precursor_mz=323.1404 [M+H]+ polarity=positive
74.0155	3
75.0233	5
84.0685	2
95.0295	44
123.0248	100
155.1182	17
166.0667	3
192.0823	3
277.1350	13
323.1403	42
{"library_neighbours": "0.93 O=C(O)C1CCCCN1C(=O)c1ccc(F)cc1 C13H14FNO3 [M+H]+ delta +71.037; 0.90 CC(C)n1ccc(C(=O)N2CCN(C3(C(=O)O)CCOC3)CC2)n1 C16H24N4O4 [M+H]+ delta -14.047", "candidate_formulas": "C8H21ClF2N6O3 (-0.2 ppm), C16H19FN2O4 (+0.7 ppm), C12H18N8OS (+2.2 ppm), C12H23F4O3P (+3.2 ppm), C19H18N2O3 (+4.3 ppm); 47 CHNOPSFCl formulas within 10 ppm", "formula": "C16H19FN2O4", "fragments": "155.1182 C8H15N2O+, 123.0248 C7H4FO+, 95.0295 C6H4F+", "rdbe": "8", "name": "3-[4-(4-fluorobenzoyl)piperazin-1-yl]oxolane-3-carboxylic acid", "smiles": "O=C(c1ccc(F)cc1)N1CCN(C2(C(=O)O)CCOC2)CC1", "instrument": "Bruker timsTOF Pro 2", "collision_energy": "stepped 20/40/60 eV", "ccs": "176.4"}
